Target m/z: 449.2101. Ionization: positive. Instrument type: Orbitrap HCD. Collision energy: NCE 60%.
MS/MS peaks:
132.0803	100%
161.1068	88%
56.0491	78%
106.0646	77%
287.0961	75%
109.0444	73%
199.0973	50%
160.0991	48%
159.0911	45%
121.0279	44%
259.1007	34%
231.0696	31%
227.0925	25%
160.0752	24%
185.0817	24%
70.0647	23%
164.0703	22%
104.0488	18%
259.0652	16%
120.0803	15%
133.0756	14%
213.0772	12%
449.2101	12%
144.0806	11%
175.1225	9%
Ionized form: [M+H]+
Deduce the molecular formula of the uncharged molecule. C24H28N6OS
Putative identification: 1-(4-PHENYLPIPERAZIN-1-YL)-2-{2-[2-(THIOMORPHOLIN-4-YL)PYRIDIN-4-YL]-1H-IMIDAZOL-1-YL}ETHAN-1-ONE
SMILES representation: O=C(Cn1ccnc1-c1ccnc(N2CCSCC2)c1)N1CCN(c2ccccc2)CC1
